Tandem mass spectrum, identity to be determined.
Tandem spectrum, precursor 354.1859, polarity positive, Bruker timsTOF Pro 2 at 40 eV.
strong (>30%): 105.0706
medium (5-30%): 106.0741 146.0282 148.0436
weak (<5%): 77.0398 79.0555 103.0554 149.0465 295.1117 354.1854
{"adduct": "[M+H]+", "formula": "C17H27N3O3S", "smiles": "CCN(C)Cc1cccc(CNC(=O)CN2CCS(=O)(=O)CC2)c1"}
